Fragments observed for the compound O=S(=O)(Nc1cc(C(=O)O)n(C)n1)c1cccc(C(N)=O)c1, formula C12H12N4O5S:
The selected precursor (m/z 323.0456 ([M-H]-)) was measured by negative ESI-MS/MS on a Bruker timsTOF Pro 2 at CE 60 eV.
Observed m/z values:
77.038	8	C6H5-
81.033	100
96.056	44	C4H6N3-
120.045	50	C7H6NO-
139.994	8	C4H2N3OS-
141.002	19	C6H5O2S-
156.056	6
157.064	8
184.008	9	C7H6NO3S-
199.062	6
220.018	4	C9H6N3O2S-
CCS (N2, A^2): 173.8
